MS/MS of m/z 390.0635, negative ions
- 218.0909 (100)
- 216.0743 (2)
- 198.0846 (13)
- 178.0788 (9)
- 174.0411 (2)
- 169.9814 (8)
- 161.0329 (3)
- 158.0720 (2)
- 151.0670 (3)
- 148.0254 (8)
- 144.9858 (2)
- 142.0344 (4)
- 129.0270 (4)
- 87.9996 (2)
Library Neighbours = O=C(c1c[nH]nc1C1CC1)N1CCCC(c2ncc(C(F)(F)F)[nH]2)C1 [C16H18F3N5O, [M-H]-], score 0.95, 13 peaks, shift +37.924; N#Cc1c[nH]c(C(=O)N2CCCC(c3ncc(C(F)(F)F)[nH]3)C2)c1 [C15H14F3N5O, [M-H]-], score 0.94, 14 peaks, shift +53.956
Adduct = [M-H]-
Formula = C16H14ClF4N3O2
Smiles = O=C(c1cc(F)cc(Cl)c1O)N1CCCC(c2ncc(C(F)(F)F)[nH]2)C1
Name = 2-chloro-4-fluoro-6-{3-[5-(trifluoromethyl)-1H-imidazol-2-yl]piperidine-1-carbonyl}phenol
Instrument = Bruker timsTOF Pro 2
Collision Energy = 60 eV
Ccs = 180.5
